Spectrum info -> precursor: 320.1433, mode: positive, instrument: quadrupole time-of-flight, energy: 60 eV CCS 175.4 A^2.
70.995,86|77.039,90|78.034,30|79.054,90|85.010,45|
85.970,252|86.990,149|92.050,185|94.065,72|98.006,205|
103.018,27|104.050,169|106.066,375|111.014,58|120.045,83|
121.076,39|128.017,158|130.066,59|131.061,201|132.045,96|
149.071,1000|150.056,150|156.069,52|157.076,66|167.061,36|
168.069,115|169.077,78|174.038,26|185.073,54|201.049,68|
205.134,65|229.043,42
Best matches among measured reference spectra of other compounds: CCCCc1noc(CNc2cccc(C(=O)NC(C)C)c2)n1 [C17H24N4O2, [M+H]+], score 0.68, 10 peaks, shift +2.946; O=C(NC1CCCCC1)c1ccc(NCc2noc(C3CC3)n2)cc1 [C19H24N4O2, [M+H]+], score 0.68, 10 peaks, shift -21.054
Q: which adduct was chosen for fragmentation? [M+H]+
MolecularFormula: C16H21N3O2S
Give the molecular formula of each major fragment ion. 149.071 C8H9N2O+, 131.061 C8H7N2+, 106.066 C7H8N+, 98.006 C4H4NS+, 92.050 C6H6N+
Informative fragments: 77.039 = phenyl
Identify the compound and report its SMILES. CC(C)(C)NC(=O)c1cccc(NCc2nc(CO)cs2)c1
Which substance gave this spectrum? N-tert-butyl-3-({[4-(hydroxymethyl)-1,3-thiazol-2-yl]methyl}amino)benzamide
